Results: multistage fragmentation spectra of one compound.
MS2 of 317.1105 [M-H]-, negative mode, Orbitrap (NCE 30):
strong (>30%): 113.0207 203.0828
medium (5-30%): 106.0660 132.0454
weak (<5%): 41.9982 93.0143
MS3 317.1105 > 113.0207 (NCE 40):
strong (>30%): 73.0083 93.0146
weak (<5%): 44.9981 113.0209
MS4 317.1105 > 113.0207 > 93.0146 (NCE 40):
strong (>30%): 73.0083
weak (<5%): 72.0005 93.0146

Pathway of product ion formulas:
C17H15F2N2O2- -(C11H12N2O2)-> C6H3F2- -(FH)-> C6H2F-
Formula: C17H16F2N2O2
Smiles: CCNC(=O)c1ccc(C)c(NC(=O)c2cccc(F)c2F)c1
